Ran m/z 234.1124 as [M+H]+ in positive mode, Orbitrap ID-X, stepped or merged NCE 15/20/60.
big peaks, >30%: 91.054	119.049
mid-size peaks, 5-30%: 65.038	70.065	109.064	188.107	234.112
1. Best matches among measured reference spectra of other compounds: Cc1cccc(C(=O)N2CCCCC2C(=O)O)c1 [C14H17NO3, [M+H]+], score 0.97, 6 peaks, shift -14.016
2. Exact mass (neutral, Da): 233.1052
3. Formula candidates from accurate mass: C13H15NO3 (-0.3 ppm), C8H16ClN5O (+3.4 ppm), C7H16N5O2P (+4.1 ppm); 5 CHNOPSFCl formulas within 5 ppm
4. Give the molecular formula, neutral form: C13H15NO3
5. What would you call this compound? (2R)-1-(3-methylbenzoyl)pyrrolidine-2-carboxylic acid
6. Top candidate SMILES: Cc1cccc(C(=O)N2CCCC2C(=O)O)c1
